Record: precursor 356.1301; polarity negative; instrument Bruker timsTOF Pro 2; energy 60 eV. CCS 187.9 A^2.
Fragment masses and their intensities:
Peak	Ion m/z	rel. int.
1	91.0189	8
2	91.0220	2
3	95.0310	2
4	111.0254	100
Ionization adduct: [M-H]-. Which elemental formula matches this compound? C20H20FNO4. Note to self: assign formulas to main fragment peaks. 111.0254 C6H4FO-; 91.0189 C6H3O-. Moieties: carboxylic acid; amide; benzene ring; piperidine; aryl fluoride. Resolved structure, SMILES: O=C(COc1ccc(F)cc1)N1CCC(C(=O)O)(c2ccccc2)CC1.
